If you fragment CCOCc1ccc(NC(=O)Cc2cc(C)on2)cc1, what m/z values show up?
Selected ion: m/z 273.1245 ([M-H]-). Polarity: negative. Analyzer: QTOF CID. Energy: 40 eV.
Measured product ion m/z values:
Big peaks (30-100%):
78.036, 96.046
Mid-size peaks (5-30%):
66.035, 69.035, 82.030, 94.030, 128.052
Small peaks (0-5%):
117.045, 130.064, 144.047, 157.055, 187.087
